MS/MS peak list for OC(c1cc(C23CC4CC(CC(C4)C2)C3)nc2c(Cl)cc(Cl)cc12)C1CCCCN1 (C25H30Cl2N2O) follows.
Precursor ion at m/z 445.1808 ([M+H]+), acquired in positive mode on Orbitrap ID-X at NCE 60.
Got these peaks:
dominant: 84.0803, 135.1163, 427.1706
intermediate: 55.0539, 56.0492, 79.0538, 82.0647, 83.0725, 93.0695, 96.0803, 107.0851, 391.1936
minor: 67.0538, 68.0490, 70.0647, 81.0696, 344.0974, 363.1645, 384.1286, 399.1391
